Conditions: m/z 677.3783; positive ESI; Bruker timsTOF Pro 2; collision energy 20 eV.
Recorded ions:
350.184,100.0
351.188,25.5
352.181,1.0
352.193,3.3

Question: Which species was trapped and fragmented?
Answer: [2M+Na]+
Question: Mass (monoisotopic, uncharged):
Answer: 327.1947
Question: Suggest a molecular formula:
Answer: C19H25N3O2
Question: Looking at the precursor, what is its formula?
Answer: C38H50N6NaO4+
Question: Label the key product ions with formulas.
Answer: 350.184 C19H25N3NaO2+
